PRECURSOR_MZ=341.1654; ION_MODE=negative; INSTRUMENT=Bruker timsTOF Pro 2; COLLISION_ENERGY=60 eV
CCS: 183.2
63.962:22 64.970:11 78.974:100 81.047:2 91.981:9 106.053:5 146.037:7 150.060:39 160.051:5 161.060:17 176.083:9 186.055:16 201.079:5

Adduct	[M-H]-
Candidate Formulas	C15H26N4O3S (+0.3 ppm), C18H22F4N2 (+2.2 ppm), C15H29ClF2N2S (+5.5 ppm), C17H24F2N2O3 (-8.2 ppm); 45 CHNOPSFCl formulas within 10 ppm
Formula	C15H26N4O3S
Smiles	CN1C(=O)CC(CNS(=O)(=O)CC(C)(C)C)C1c1nccn1C
